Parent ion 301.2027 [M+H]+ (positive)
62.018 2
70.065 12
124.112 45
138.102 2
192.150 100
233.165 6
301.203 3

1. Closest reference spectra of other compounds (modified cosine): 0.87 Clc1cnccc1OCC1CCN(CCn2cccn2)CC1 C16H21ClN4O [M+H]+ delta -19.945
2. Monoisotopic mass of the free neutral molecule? 300.1950
3. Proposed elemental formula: C17H24N4O
4. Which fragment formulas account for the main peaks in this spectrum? 233.165 C14H21N2O+, 192.150 C11H18N3+, 124.112 C8H14N+, 70.065 C4H8N+
5. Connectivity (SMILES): Cc1cccc(OCC2CCCN(CCn3cccn3)C2)n1
6. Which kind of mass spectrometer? Orbitrap ID-X
7. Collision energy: NCE 30%
